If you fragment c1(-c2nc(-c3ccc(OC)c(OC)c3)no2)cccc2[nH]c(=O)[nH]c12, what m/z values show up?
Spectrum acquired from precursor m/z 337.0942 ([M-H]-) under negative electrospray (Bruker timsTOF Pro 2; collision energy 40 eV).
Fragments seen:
{157.027, 7.4};{174.031, 16.3};{236.047, 9.3};{264.042, 5.8};{279.051, 100.0} C14H7N4O3-;{293.067, 6.7} C15H9N4O3-;{307.048, 24.5} C15H7N4O4-;{321.063, 23.1} C16H9N4O4-
Collision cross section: 264.3
